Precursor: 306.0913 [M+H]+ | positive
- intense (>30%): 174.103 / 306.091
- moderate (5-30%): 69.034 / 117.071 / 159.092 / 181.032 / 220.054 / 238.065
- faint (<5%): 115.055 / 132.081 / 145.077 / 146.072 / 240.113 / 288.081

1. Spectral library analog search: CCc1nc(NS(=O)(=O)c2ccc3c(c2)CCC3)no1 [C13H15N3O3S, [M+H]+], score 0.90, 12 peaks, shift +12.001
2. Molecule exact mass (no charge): 305.0834
3. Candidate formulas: C14H12F5NO (+0.4 ppm), C14H15N3O3S (+2.0 ppm), C9H21FNO5PS (-7.2 ppm), C14H12FN3O4 (+9.3 ppm); 52 CHNOPSFCl formulas within 10 ppm
4. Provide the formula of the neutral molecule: C14H15N3O3S
5. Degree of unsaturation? 9
6. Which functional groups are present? sulfonamide, benzene ring
7. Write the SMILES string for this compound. O=S(=O)(Nc1noc(C2CC2)n1)c1ccc2c(c1)CCC2
8. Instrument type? Bruker timsTOF Pro 2
9. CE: 20 eV
10. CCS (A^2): 172.4
